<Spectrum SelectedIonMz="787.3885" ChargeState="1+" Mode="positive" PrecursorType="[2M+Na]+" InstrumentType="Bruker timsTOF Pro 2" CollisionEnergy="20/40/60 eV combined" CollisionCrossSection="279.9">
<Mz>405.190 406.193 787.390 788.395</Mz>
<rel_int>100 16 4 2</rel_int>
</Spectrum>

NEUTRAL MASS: 382.2005
FORMULA: C21H26N4O3
